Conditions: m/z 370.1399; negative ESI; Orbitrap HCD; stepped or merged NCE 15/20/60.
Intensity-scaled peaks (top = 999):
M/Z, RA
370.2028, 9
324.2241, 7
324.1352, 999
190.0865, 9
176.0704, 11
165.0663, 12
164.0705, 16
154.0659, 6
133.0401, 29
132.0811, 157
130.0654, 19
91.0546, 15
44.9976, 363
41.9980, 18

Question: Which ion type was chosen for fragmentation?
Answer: [M+HCOO]-
Question: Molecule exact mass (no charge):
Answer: 325.1426
Question: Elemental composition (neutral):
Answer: C18H19N3O3
Question: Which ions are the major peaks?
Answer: 324.1352 C18H18N3O3-, 132.0811 C9H10N-
Question: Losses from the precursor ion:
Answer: CH2O2 (formic acid from the adduct) to 324.1352
Question: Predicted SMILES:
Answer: O=C(NCc1ccccn1)C1COCC(=O)N1Cc1ccccc1
